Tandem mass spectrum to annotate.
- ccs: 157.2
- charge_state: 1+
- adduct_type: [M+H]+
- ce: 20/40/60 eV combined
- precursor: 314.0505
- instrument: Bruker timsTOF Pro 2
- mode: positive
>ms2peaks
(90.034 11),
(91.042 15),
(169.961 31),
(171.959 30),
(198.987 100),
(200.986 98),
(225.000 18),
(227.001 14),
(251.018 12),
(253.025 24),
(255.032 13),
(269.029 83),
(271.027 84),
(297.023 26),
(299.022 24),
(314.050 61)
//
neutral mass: 313.0426
precursor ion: C12H17BrN3O2+
fragments: 269.029 C11H14BrN2O+, 198.987 C7H8BrN2+, 169.961 C6H5BrN+
neutral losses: CH3NO (formamide (or NH3 + CO)) to 269.029
formula: C12H16BrN3O2
rdbe: 6
groups: amide, alcohol, aniline nitrogen, pyridine, piperidine, aryl bromide
smiles: Cc1cc(Br)cnc1N1CCCC(O)(C(N)=O)C1
name: 1-(5-bromo-3-methylpyridin-2-yl)-3-hydroxypiperidine-3-carboxamide
